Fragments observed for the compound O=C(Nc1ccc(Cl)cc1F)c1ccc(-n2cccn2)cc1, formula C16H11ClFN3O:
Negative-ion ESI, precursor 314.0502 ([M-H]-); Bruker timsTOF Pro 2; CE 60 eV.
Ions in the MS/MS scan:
67.029 2
114.034 3
116.015 14
117.046 8
141.046 100
143.062 4
151.991 92
267.031 4
Collision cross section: 172.7
